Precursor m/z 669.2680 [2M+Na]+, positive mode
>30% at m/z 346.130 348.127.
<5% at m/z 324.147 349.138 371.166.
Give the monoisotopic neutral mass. 323.1401. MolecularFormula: C16H22ClN3O2. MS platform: Bruker timsTOF Pro 2. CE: 20/40/60 eV combined. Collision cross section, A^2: 254.4.
